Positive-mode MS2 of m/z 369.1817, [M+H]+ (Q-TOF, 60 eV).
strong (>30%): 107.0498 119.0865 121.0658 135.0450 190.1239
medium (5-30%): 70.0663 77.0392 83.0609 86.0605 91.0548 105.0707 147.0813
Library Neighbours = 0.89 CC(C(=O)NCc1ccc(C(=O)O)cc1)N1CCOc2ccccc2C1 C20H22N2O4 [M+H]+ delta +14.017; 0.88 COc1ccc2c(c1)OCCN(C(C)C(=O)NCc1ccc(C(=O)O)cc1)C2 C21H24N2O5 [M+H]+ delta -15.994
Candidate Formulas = C13H26ClFN6O3 (+1.4 ppm), C21H24N2O4 (+2.2 ppm), C22H25FN2S (+5.9 ppm), C18H34ClFS2 (-8.2 ppm), C10H25F4N6O2P (+8.6 ppm); 67 CHNOPSFCl formulas within 10 ppm
Formula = C21H24N2O4
Precursor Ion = C21H25N2O4+
Smiles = Cc1ccc2c(c1)CN(C(C)C(=O)NCc1ccc(C(=O)O)cc1)CCO2
Name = 4-{[2-(7-methyl-2,3,4,5-tetrahydro-1,4-benzoxazepin-4-yl)propanamido]methyl}benzoic acid
